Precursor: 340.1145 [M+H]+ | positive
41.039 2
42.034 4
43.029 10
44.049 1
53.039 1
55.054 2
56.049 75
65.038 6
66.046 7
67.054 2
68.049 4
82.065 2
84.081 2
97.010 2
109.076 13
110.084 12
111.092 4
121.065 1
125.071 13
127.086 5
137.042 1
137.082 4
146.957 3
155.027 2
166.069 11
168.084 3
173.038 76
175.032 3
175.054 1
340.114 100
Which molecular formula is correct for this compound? C15H21N3O2S2
Major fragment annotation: 173.038 C6H9N2O2S+, 109.076 C6H9N2+, 56.049 C3H6N+
Canonical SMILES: Cc1nn(C)c(C)c1S(=O)(=O)N1CCC(c2ccsc2)CC1
MS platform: Orbitrap ID-X, MSn scans merged into one pseudo-MS2
CE: stepped or merged NCE 20/40/45/60
